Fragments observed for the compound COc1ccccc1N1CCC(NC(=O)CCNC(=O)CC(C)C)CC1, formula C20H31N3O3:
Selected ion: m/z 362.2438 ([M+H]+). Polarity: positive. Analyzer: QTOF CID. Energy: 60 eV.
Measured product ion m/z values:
	110.0607 (10.8) C6H8NO+
	120.0448 (73.4) C7H6NO+
	121.0527 (94.9) C7H7NO+
	130.0659 (16.1) C9H8N+
	131.0725 (9.7)
	133.0528 (19.2) C8H7NO+
	134.0608 (39.7) C8H8NO+
	136.0762 (100.0) C8H10NO+
	138.0919 (13.6) C8H12NO+
	146.0607 (10.8) C9H8NO+
	147.0683 (14.8) C9H9NO+
	148.0758 (14.0) C9H10NO+
	160.0765 (14.1) C10H10NO+
	162.0918 (47.2) C10H12NO+
	174.0921 (41.7) C11H12NO+
	190.1232 (50.7) C12H16NO+
CCS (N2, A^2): 192.1
